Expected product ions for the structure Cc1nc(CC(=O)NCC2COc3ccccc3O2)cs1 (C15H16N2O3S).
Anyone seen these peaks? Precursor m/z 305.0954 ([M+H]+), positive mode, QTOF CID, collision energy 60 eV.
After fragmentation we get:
strong (>30%): 112.0224 70.9960 91.0550
medium (5-30%): 121.0292 77.0391
weak (<5%): 95.0499 109.0288 103.0549 140.0165 81.0343 119.0495 149.0602
Collision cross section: 163.8
